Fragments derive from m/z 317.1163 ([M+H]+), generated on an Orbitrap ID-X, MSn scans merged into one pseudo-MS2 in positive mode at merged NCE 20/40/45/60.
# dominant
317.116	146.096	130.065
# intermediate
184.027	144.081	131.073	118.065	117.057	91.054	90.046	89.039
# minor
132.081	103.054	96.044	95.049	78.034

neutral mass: 316.1091
candidate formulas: C16H17ClN4O (-0.2 ppm), C16H16F4O2 (+1.2 ppm), C14H21FN2OS2 (+3.4 ppm), C9H14ClFN10 (+4.7 ppm), C19H15F3O (+4.8 ppm); 29 CHNOPSFCl formulas within 5 ppm
formula: C16H17ClN4O
precursor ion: C16H18ClN4O+
fragments: 146.096 C10H12N+, 131.073 C9H9N+, 130.065 C9H8N+, 118.065 C8H8N+, 117.057 C8H7N+
groups: amide; pyridine; piperidine; aryl chloride
smiles: NC(=O)c1cnc(N2CCC(c3ccccn3)CC2)c(Cl)c1
